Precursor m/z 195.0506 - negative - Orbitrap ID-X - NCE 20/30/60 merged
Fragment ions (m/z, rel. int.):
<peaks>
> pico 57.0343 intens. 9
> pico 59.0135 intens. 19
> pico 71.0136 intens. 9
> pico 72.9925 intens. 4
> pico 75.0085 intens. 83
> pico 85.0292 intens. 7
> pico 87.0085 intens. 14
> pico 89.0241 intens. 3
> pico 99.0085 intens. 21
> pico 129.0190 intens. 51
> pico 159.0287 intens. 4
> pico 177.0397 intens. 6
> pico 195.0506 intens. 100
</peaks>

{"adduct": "[M-H]-", "neutral_mass": "196.0583", "diagnostic_ions": "59.0135 = acetate or sugar cross-ring ion", "formula": "C6H12O7", "class": "Organic oxygen compounds > Organooxygen compounds > Carbohydrates and carbohydrate conjugates", "groups": "carboxylic acid; alcohol", "smiles": "O=C(O)C(O)C(O)C(O)C(O)CO", "name": "gluconic acid"}
